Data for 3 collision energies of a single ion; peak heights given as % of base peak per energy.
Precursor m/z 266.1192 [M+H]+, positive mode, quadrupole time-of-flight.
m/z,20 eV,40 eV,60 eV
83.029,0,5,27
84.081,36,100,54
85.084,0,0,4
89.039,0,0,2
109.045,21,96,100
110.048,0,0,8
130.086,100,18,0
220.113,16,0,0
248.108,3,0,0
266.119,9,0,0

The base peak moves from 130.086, C6H12NO2+, at the lowest energy to 109.045, C7H6F+, at the highest.
1. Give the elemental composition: C14H16FNO3
2. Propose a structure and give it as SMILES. O=C(O)C1CCCCN1C(=O)Cc1ccc(F)cc1
